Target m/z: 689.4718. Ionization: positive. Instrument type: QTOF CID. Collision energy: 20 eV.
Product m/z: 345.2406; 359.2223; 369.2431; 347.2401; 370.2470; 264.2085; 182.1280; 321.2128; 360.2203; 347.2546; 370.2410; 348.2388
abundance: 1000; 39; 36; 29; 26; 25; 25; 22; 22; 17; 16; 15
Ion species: [2M+H]+. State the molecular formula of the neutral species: C18H28N6O. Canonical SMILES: C1COC(CNC(C)c2cnc(C)nc2C)C(c2cncn2C)N1C.
